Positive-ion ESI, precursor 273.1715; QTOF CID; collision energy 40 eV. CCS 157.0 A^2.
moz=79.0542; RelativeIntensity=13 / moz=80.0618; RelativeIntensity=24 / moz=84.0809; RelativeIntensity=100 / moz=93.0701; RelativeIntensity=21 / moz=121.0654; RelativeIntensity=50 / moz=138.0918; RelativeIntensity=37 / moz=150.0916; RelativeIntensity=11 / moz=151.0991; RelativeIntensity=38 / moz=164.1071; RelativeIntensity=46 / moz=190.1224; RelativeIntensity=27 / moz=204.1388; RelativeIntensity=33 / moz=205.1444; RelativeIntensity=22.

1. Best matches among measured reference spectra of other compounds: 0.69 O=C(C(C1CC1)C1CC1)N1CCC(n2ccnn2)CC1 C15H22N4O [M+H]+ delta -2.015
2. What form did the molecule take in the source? [M+H]+
3. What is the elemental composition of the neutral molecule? C15H20N4O
4. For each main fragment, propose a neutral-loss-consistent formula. 164.1071 C10H14NO+; 151.0991 C7H11N4+; 138.0918 C8H12NO+; 121.0654 C8H9O+; 84.0809 C5H10N+
5. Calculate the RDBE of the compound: 8
6. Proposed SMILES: O=C(C1CC2C=CC1C2)N1CCCC1Cn1ccnn1
